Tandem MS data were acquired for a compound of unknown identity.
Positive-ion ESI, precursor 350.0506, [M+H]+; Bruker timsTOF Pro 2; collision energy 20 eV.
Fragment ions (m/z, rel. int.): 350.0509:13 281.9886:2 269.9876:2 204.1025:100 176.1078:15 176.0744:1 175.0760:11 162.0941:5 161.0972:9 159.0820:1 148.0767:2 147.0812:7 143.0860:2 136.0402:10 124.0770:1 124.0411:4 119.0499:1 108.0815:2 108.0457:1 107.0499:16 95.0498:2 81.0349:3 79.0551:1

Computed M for [M+H]+: 350.0506 - 1.0073 = 349.0433
The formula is C15H16BrN3O2 (+2.1 ppm, RDBE 9).
Assigned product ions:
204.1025 C12H14NO2+, loss of C3H3BrN2
176.1078 C11H14NO+, loss of C4H3BrN2O
175.0760 C11H11O2+, loss of C4H6BrN3
162.0941 C10H12NO+, loss of C5H5BrN2O
136.0402 C7H6NO2+, loss of C8H11BrN2
124.0411 C6H6NO2+, loss of C9H11BrN2
107.0499 C7H7O+, loss of C8H10BrN3O
Product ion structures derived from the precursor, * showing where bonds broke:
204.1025 *Cc1ccc(C(=O)N2CCC23CCC3)o1
Matched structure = 1-{5-[(4-bromo-1H-pyrazol-1-yl)methyl]furan-2-carbonyl}-1-azaspiro[3.3]heptane, C15H16BrN3O2, O=C(c1ccc(Cn2cc(Br)cn2)o1)N1CCC12CCC2
Other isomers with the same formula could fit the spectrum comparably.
